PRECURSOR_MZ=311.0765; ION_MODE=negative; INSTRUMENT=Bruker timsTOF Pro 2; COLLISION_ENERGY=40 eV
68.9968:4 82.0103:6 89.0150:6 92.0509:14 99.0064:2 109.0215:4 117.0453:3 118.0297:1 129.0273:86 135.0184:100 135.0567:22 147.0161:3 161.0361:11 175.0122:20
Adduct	[M-H]-
Formula	C13H11F3N4O2
Fragments	175.0122 C6H2F3N2O-; 161.0361 C8H5N2O2-; 135.0567 C7H7N2O-; 135.0184 C4H2F3N2-; 129.0273 C5H3F2N2-; 92.0509 C6H6N-; 89.0150 C5HN2-; 68.9968 CF3-
Rdbe	9
Smiles	NC(=O)c1ccc(NC(=O)Cn2ccc(C(F)(F)F)n2)cc1
